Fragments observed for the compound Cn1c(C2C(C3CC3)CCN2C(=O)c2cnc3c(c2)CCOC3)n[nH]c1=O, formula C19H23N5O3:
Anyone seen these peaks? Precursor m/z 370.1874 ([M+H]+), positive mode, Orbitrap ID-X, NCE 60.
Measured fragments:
77.0385 2
79.0541 6
95.0490 11
104.0493 16
112.0504 4
122.0599 8
134.0599 11
152.0705 91
162.0549 100
